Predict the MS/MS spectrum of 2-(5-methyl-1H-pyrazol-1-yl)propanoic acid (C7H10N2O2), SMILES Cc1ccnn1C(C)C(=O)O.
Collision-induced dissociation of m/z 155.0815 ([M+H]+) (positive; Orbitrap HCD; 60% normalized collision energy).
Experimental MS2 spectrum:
strong (>30%): 42.0337 68.0491 83.0600 109.0757
medium (5-30%): 41.0384 54.0336 55.0540 56.0492 65.0383 66.0335 67.0413 69.0444 80.0491 81.0444 82.0648
weak (<5%): 45.0333
